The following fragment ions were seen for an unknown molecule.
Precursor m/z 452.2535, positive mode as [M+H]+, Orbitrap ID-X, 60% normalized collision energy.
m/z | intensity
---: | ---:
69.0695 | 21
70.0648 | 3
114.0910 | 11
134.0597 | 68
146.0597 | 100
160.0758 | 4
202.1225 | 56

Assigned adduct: [M+H]+. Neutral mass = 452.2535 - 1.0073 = 451.2462 Da.
Neutral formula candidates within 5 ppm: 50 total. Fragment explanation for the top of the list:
C21H34ClN7O2 -0.1 ppm, 100%
C20H34N7O3P +0.3 ppm, 100%
C19H30FN9O3 +1.5 ppm, 100%
C26H33N3O4 -2.0 ppm, 100%
C22H29N9O2 +4.0 ppm, 100%
Fragment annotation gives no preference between C26H33N3O4 and C22H29N9O2; C26H33N3O4 is the formula (-2.0 ppm, RDBE 12).
Taking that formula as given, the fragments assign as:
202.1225 C13H16NO+, loss of C13H18N2O3
146.0597 C9H8NO+, loss of C17H26N2O3
134.0597 C8H8NO+, loss of C18H26N2O3
114.0910 C6H12NO+, loss of C20H22N2O3
69.0695 C5H9+, loss of C21H25N3O4
Answer: C26H33N3O4, CCC(C)C(C(=O)Nc1cccc(OCCN2CCOCC2)c1)N1Cc2ccccc2C1=O
